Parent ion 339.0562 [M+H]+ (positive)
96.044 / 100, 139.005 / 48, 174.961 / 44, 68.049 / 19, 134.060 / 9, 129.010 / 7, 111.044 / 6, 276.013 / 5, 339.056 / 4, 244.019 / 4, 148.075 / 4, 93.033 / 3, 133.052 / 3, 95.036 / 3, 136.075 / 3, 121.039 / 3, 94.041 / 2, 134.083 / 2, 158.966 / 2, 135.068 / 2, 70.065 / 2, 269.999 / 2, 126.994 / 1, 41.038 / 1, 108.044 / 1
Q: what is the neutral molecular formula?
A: C15H15ClN2O3S
Q: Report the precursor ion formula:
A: C15H16ClN2O3S+
Q: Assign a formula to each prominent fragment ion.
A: 244.019 C10H11ClNO2S+; 174.961 C6H4ClO2S+; 148.075 C9H10NO+; 134.060 C8H8NO+; 96.044 C5H6NO+; 93.033 C6H5O+; 68.049 C4H6N+
Q: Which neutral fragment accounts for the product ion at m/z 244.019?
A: C5H5NO
Q: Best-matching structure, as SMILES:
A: O=S(=O)(c1ccccc1Cl)N1CC(COc2cccnc2)C1
Q: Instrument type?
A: Orbitrap ID-X
Q: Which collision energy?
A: NCE 45%
